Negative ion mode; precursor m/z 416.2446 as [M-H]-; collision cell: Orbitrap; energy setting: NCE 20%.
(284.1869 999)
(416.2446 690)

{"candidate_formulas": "C25H31N5O (-2.4 ppm), C17H33ClFN9 (-3.0 ppm), C19H36ClF4N3 (-3.6 ppm); 25 CHNOPSFCl formulas within 5 ppm", "formula": "C25H31N5O", "fragments": "284.1869 C16H22N5-", "class": "Piperidines", "groups": "amide, benzene ring, pyridine, piperidine", "smiles": "O=C(CCc1ccccc1)N1CCCC2(C1)Nc1cccnc1N=C2NC1CCCC1"}
